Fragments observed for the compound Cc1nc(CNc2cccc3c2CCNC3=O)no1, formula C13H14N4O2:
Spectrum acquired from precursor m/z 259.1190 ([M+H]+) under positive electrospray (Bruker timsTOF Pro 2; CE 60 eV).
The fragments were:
# > 30 %
104.050 [C7H6N+] 116.051 [C8H6N+] 117.058 [C8H7N+] 130.066 [C9H8N+] 131.063 [C8H7N2+] 144.045 [C9H6NO+] 160.064 [C9H8N2O+]
# 5–30 %
77.039 [C6H5+] 105.058 [C7H7N+] 115.055 [C9H7+] 143.061 [C9H7N2+]
